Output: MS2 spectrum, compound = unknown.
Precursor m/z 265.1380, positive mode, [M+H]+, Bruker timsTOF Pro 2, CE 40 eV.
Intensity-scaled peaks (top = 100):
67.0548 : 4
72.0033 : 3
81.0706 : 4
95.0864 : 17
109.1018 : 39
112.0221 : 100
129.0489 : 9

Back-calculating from [M+H]+, 265.1380 - 1.0073 yields a neutral mass of 264.1307 Da.
16 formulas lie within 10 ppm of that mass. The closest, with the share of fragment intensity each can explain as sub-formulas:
C11H21FN2O2S -0.2 ppm, 100%
C12H25O2PS -2.1 ppm, 43%
C14H20N2OS +4.1 ppm, 100%
C11H18F2N2O3 +8.2 ppm, 99%
C7H17FN8S +10.0 ppm, 78%
Candidates C14H20N2OS and C11H21FN2O2S explain the spectrum equally; C14H20N2OS is correct (+4.1 ppm, RDBE 6).
Candidate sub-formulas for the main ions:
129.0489 C5H9N2S+, loss of C9H12O
112.0221 C5H6NS+, loss of C9H15NO
109.1018 C8H13+, loss of C6H8N2OS
95.0864 C7H11+, loss of C7H10N2OS
81.0706 C6H9+, loss of C8H12N2OS
Cleaved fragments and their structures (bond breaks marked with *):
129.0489 *NCc1nc(C)cs1
112.0221 *Cc1nc(C)cs1
109.1018 *CC1CC2CCC1C2
95.0864 *C1CC2CCC1C2
The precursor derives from 2-{bicyclo[2.2.1]heptan-2-yl}-N-[(4-methyl-1,3-thiazol-2-yl)methyl]acetamide (C14H20N2OS), SMILES O=C(CC1CC2CCC1C2)NCc1nc(C)cs1.
